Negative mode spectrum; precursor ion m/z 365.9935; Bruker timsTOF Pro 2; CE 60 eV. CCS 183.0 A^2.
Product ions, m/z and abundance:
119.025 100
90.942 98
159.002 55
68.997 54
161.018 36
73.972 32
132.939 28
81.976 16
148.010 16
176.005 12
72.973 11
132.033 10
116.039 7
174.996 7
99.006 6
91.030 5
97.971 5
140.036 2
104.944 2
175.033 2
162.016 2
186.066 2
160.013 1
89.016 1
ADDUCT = [M-H]-
FORMULA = C12H9ClF3N3O3S
SMILES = C(Oc1ncccc1CNC(=O)c1snc(O)c1Cl)C(F)(F)F
